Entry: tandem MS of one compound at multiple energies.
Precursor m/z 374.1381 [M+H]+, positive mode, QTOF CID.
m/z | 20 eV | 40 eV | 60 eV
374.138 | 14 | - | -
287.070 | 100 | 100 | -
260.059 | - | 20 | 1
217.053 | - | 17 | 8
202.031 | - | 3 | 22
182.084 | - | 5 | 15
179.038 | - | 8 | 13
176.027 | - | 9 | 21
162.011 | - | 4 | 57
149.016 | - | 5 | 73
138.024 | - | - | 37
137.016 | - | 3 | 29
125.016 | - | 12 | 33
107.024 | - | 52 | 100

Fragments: 287.070 C14H12ClN4O+, 179.038 C9H8ClN2+, 176.027 C10H7ClN+, 162.011 C9H5ClN+, 149.016 C9H6Cl+, 138.024 C8H7Cl+, 137.016 C8H6Cl+, 125.016 C7H6Cl+
Formula: C18H20ClN5O2
Smiles: Cc1noc2ncnc(NCC(c3cccc(Cl)c3)N3CCOCC3)c12
